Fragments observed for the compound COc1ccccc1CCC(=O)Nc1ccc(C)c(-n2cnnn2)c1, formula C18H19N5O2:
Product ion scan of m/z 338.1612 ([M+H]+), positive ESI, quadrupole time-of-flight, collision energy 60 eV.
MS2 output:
mz,intensity,formula
65.0387,3,C5H5+
77.0383,10,C6H5+
79.0544,5,C6H7+
91.0549,100,C7H7+
103.0549,5,C8H7+
105.0704,8,C8H9+
106.0538,4,
121.0648,6,C8H9O+
131.0608,5,
133.0644,66,C9H9O+
147.0793,4,
148.0873,16,
